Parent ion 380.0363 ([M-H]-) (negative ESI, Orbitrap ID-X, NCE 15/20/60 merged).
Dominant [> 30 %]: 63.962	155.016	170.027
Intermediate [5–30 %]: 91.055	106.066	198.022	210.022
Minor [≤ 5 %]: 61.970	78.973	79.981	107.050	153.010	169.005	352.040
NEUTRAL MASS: 381.0438
PRECURSOR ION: C17H15ClNO5S-
FRAGMENTS: 91.055 C7H7-, 79.981 H2NO2S-, 63.962 O2S-
FORMULA: C17H16ClNO5S
RDBE: 10
GROUPS: ester, ketone, sulfonamide, benzene ring, aryl chloride
SMILES: Cc1ccc(S(=O)(=O)NCC(=O)OCC(=O)c2ccccc2Cl)cc1
NAME: 2-(2-chlorophenyl)-2-oxoethyl {[(4-methylphenyl)sulfonyl]amino}acetate
